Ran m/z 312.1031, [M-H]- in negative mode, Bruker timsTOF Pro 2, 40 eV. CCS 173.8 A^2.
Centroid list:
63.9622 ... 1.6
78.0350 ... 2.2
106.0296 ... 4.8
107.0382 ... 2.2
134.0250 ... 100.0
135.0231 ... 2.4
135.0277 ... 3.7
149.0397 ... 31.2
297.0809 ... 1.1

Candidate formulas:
C14H15N7S (-1.9 ppm), C13H19N3O4S (+2.4 ppm), C11H21F2N3OS2 (+3.1 ppm), C10H15N7O5 (-9.9 ppm); 45 CHNOPSFCl formulas within 10 ppm
What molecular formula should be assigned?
C13H19N3O4S
Assigned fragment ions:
134.0250 C7H4NO2-, 106.0296 C6H4NO-
Translate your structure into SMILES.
COc1ccc(NC(=O)CN2CCCN(C)S2(=O)=O)cc1
